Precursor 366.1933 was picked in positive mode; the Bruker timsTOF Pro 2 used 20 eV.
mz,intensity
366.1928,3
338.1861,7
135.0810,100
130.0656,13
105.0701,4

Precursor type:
[M+H]+
What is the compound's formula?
C20H23N5O2
Ring/double-bond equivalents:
12
Structure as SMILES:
COc1ccc(CCNC(=O)Cn2nnc(Cc3ccc(C)cc3)n2)cc1
